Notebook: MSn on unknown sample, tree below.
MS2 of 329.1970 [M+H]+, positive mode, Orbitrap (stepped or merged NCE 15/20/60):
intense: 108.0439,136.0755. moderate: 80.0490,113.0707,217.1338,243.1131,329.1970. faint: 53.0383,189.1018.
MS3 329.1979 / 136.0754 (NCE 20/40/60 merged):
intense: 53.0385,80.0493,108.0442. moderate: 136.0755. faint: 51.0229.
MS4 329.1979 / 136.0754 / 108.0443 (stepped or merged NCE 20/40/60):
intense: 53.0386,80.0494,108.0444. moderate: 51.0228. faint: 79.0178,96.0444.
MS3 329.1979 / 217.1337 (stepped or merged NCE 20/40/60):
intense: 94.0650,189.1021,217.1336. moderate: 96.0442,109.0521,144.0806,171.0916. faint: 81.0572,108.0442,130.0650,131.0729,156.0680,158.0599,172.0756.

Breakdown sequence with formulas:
C18H25N4O2+, minus C10H15N3O gives C8H10NO+, minus C2H4 gives C6H6NO+
FORMULA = C18H24N4O2
SMILES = CCOc1ccc(CN2CCN(C(=O)c3cccn3C)CC2)cn1
NAME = 1-[(6-ETHOXYPYRIDIN-3-YL)METHYL]-4-(1-METHYL-1H-PYRROLE-2-CARBONYL)PIPERAZINE
